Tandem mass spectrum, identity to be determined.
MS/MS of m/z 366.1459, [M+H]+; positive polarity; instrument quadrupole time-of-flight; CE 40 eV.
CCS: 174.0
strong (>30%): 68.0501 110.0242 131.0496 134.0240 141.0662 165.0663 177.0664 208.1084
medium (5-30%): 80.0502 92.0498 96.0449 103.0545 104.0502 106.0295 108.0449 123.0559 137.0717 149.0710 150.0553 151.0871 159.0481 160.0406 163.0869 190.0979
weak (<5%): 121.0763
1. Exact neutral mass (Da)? 365.1376
2. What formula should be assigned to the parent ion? C20H20N3O4+
3. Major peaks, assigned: 208.1084 C10H14N3O2+, 177.0664 C9H9N2O2+, 165.0663 C8H9N2O2+, 131.0496 C9H7O+, 110.0242 C5H4NO2+
4. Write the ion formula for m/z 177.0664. C9H9N2O2+
5. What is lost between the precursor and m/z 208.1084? C10H6O2
6. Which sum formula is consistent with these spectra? C20H19N3O4
7. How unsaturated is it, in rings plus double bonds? 13
8. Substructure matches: amide; benzene ring; pyrrolidine; furan
9. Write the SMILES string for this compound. CNC(=O)c1ncoc1C1C2CC1N(C(=O)Cc1cc3ccccc3o1)C2
